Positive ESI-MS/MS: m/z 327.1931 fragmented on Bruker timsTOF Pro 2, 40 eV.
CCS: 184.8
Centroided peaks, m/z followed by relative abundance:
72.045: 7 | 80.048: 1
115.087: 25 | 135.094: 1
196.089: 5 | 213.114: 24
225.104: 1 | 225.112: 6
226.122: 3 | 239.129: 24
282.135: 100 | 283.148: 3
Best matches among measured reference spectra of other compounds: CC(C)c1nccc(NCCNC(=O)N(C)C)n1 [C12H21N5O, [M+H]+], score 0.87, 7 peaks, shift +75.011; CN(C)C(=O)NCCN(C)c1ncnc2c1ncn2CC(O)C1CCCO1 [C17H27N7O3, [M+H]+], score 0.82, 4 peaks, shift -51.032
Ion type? [M+H]+
Which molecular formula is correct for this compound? C17H22N6O
Determine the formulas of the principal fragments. 282.135 C15H16N5O+, 239.129 C14H15N4+, 213.114 C12H13N4+, 115.087 C5H11N2O+, 72.045 C3H6NO+
Annotated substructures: urea, pyridine, pyrimidine
Inferred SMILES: c1(NCCNC(=O)N(C)C)nc(-c2ccncc2)nc2c1CCC2
